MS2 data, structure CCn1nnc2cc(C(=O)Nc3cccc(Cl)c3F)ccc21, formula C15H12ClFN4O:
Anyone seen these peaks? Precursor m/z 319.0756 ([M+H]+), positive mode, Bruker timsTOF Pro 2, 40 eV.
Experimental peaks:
291.045 ... 100
119.048 ... 37
119.037 ... 34
146.035 ... 26
118.029 ... 23
91.042 ... 12
90.034 ... 7
237.023 ... 6
118.041 ... 6
200.074 ... 6
319.077 ... 5
228.069 ... 4
144.001 ... 4
199.067 ... 4
145.009 ... 3
